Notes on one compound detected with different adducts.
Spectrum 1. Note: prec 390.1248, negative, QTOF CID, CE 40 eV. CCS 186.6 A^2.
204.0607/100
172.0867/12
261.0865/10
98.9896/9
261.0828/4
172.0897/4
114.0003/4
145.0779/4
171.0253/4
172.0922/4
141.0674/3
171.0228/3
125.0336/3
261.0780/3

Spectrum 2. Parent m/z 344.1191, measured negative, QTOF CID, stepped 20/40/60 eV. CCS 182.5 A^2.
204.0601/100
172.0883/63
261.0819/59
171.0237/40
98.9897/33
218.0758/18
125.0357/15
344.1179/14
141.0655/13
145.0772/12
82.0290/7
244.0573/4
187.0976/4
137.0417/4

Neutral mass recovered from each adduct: 345.1266 from 390.1248 as [M+HCOO]-; 345.1264 from 344.1191 as [M-H]-.
Formula: C16H19N5O2S
Fragments: from the [M+HCOO]- precursor, 261.0828 C12H13N4OS-, 204.0607 C10H10N3S-, 172.0897 C10H10N3-, 114.0003 C4H4NOS-, 98.9896 C4H3OS-
Name: 2-{[4-(2-ethylphenyl)-4H-1,2,4-triazol-3-yl]sulfanyl}-N-(5-oxopyrrolidin-3-yl)acetamide
Smiles: CCc1ccccc1-n1cnnc1SCC(=O)NC1CNC(=O)C1
